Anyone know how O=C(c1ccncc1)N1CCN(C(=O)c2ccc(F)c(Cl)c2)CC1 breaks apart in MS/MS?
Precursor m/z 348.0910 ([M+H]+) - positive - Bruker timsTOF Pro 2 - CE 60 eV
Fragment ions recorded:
78.0339 13 C5H4N+
79.0418 72 C5H5N+
80.0496 78 C5H6N+
93.0575 14
94.0654 41
96.0446 4 C5H6NO+
104.0496 4
108.9843 6 C6H2Cl+
121.0765 34 C7H9N2+
124.0395 8 C6H6NO2+
128.9908 72 C6H3ClF+
149.0718 4
156.9860 100 C7H3ClFO+
226.0442 8 C11H10ClFNO+
CCS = 185.6
